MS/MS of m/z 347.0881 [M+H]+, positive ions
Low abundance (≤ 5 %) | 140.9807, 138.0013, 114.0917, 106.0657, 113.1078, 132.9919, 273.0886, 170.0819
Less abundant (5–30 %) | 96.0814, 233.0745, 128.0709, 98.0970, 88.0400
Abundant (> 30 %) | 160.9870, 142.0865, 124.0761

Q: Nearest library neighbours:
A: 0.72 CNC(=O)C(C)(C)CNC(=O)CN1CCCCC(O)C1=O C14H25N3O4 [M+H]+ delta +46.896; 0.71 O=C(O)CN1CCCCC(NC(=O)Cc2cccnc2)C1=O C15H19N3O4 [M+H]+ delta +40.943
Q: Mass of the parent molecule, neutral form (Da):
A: 346.0799
Q: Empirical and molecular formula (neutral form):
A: C14H16F2N2O4S
Q: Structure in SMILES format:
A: O=C(O)CN1CCCCC(NC(=O)c2cscc2C(F)F)C1=O
Q: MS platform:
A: Bruker timsTOF Pro 2
Q: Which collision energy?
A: 40 eV
Q: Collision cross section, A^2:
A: 172.3
